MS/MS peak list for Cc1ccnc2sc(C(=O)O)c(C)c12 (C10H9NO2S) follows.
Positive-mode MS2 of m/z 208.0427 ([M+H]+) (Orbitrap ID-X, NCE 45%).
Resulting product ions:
M/Z,I (%)
103.054,3.3
120.081,4.1
130.065,4.6
131.073,12.9
148.021,6.0
149.029,12.1
162.037,13.6
163.045,8.9
164.053,100.0
166.032,6.3
190.032,4.6
208.043,41.6
